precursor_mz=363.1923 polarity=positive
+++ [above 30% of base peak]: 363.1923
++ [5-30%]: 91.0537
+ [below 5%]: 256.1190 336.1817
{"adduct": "[M+H]+", "neutral_mass": "362.1855", "formula": "C20H22N6O", "fragments": "91.0537 C7H7+", "diagnostic_ions": "91.0537 = benzyl/tropylium", "smiles": "O=C1CC(CNc2ncnc3c2ncn3C2CC2)CN1Cc1ccccc1", "instrument": "Orbitrap ID-X", "collision_energy": "NCE 20"}
